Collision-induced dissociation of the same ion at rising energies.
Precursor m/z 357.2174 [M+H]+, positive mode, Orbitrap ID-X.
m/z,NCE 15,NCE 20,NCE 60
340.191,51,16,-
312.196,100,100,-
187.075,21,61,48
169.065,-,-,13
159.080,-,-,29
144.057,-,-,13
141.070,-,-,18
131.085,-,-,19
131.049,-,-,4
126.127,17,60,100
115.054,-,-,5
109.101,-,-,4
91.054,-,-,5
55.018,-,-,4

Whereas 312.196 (C20H26NO2+) is the most intense fragment under gentle conditions, 126.127 (C8H16N+) prevails under harsh ones.
Fragments: 340.191 C21H26NO3+, 312.196 C20H26NO2+, 187.075 C12H11O2+, 169.065 C12H9O+, 159.080 C11H11O+, 144.057 C10H8O+, 141.070 C11H9+, 131.085 C10H11+
Formula: C21H28N2O3
Smiles: CC1(C)CCC(NC(=O)C2CC23CCOc2ccccc23)(C(N)=O)CC1
